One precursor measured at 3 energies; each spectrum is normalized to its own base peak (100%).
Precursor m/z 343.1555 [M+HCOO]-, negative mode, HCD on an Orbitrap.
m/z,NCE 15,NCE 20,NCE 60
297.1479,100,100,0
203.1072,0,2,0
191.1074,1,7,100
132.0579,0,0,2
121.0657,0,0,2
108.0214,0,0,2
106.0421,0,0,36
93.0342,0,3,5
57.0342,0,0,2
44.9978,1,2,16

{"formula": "C19H22O3", "class": "Linear diarylheptanoids", "np_class": "Shikimates and Phenylpropanoids / Diarylheptanoids / Linear diarylheptanoids", "name": "Acerogenin G", "smiles": "O=C(CCCCc1ccc(O)cc1)CCc1ccc(O)cc1", "reported_from": "Parthenocissus tricuspidata, Curcuma kwangsiensis, among others"}
